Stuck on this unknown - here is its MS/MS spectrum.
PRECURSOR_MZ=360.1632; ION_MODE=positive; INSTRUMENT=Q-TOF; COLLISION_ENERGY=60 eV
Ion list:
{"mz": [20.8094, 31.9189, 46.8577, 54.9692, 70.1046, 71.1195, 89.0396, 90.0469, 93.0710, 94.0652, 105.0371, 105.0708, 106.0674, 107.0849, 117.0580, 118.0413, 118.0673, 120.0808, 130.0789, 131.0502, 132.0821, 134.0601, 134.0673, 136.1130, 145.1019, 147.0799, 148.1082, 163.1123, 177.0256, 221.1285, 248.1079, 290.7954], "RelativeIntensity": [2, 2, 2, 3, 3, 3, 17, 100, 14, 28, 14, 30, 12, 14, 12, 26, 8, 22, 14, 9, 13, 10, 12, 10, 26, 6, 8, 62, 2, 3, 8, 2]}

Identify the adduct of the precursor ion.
[M+H]+
Exact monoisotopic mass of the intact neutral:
359.1555
Write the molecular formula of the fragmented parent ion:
C20H26NO3S+
Peak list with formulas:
163.1123 C11H15O+, 105.0708 C8H9+, 90.0469 C7H6+
Note: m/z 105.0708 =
C8H9+
What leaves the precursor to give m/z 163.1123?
C9H11NO2S
Elemental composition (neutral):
C20H25NO3S
RDBE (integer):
9
Moieties:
amide, benzene ring, furan
What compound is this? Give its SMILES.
Cc1cc2c(o1)CC(C)(C)CC2NC(=O)c1cccc(CS(C)=O)c1
